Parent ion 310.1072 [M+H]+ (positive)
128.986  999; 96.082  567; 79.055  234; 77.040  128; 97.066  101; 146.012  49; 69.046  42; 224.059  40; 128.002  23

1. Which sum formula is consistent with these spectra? C13H16ClN5O2
2. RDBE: 8
3. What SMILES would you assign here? O=C(NC1CC(Cn2cccn2)CC1O)c1[nH]ncc1Cl
4. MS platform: Bruker timsTOF Pro 2
5. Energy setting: 40 eV
6. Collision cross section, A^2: 167.1
